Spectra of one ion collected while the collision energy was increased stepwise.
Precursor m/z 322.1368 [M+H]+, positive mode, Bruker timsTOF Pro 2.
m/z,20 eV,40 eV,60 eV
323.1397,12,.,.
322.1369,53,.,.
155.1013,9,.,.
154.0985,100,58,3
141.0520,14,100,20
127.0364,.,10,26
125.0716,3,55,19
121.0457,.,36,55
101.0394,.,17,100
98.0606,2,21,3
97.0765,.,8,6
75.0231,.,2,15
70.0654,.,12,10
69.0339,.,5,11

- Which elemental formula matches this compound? C16H17F2N3O2
- Annotated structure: Cc1noc(C2CCN(C(=O)CCc3cc(F)ccc3F)C2)n1
